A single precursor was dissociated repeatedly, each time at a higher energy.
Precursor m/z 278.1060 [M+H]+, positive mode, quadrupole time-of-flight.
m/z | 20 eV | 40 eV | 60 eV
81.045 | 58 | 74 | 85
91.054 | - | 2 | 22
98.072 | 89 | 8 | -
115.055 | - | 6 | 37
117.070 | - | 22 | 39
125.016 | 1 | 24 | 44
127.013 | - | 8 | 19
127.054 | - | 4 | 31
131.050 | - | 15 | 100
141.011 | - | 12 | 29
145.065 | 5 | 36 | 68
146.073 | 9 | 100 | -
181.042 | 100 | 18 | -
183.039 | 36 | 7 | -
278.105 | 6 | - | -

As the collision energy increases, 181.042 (C10H10ClO+) gives way to 131.050 (C9H7O+) as the dominant ion.
FORMULA	C14H16ClN3O
SMILES	Clc1cccc2c1OCCCC2NCc1ncc[nH]1
